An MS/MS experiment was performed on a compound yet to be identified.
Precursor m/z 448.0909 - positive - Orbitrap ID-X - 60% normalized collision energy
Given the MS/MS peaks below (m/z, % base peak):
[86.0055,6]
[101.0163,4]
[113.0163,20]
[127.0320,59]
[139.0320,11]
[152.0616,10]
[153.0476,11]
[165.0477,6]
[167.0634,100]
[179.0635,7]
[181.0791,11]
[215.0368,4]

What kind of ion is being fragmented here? [M+H]+. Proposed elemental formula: C21H22ClN3O2S2. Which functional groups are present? sulfonamide; benzene ring; piperidine; thiazole; aryl chloride. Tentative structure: O=S(=O)(NCC1CCCN(c2nccs2)C1)c1cccc(-c2ccc(Cl)cc2)c1.
